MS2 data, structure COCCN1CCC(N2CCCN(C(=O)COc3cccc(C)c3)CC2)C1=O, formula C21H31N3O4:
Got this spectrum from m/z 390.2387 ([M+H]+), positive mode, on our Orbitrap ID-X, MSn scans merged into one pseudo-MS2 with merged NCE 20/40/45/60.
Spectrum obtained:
56.049;68
58.065;103
70.065;63
84.081;54
88.075;272
91.054;51
99.068;167
121.065;144
206.117;209
218.118;97
275.175;384
390.238;999
